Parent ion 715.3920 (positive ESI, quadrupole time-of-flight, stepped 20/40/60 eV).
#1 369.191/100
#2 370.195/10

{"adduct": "[2M+Na]+", "formula": "C18H26N4O3", "fragments": "369.191 C18H26N4NaO3+"}
